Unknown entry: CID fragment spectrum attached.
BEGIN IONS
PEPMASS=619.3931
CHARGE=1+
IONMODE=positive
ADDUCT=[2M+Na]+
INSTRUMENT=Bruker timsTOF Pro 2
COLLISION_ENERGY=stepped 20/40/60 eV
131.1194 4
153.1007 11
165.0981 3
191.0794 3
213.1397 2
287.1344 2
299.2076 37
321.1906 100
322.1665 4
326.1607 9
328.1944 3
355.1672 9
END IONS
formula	C14H26N4O3
smiles	CCN(CC)C(=O)CNC(=O)NCC(=O)NC1CCCC1
name	2-({[(cyclopentylcarbamoyl)methyl]carbamoyl}amino)-N,N-diethylacetamide
